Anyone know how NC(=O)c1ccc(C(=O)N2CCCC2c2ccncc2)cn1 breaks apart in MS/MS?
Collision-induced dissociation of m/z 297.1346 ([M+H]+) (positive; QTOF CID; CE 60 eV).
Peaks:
78.0340; 13
80.0498; 17
93.0577; 5
103.0540; 6
117.0575; 36
121.0401; 10
130.0657; 100
132.0814; 23
CCS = 178.6
